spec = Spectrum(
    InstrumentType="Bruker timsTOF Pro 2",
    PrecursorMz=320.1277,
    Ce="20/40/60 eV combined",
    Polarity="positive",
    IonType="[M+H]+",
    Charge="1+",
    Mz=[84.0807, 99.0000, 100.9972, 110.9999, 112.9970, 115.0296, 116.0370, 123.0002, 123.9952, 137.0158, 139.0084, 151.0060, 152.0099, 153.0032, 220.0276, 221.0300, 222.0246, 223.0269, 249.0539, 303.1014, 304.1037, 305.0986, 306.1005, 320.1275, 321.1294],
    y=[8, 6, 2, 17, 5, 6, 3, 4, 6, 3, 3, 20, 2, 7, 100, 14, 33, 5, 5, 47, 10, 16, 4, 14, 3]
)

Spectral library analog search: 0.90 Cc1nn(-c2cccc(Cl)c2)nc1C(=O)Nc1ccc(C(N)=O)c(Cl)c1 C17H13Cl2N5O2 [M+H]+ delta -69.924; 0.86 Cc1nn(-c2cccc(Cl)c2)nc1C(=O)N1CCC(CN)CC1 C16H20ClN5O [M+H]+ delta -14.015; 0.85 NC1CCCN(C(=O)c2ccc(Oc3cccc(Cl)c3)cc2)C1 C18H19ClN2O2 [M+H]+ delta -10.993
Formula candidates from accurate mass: C18H19F2NS (-0.6 ppm), C15H18ClN5O (+1.4 ppm), C17H18FNO4 (-4.9 ppm), C12H18FN3O6 (+7.7 ppm), C10H15F6N5 (-8.6 ppm); 51 CHNOPSFCl formulas within 10 ppm
Which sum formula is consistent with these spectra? C15H18ClN5O
Hallmark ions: 84.0807 = tetrahydropyridinium (piperidine type)
Q: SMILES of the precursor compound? Cc1nn(-c2cccc(Cl)c2)nc1C(=O)N1CCCC(N)C1
